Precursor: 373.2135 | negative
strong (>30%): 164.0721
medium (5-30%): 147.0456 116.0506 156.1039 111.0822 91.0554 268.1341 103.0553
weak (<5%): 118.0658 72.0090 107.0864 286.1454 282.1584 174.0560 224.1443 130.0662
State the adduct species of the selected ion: [M-H]-. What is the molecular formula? C21H30N2O4. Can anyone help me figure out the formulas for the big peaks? 268.1341 C17H18NO2-, 156.1039 C8H14NO2-, 116.0506 C8H6N-, 111.0822 C7H11O-, 91.0554 C7H7-. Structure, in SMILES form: N(C(=O)C(O)C1CCCCC1)C(Cc1ccccc1)C(=O)N1CCOCC1. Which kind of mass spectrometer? Bruker timsTOF Pro 2. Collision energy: 40 eV. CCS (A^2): 193.7.
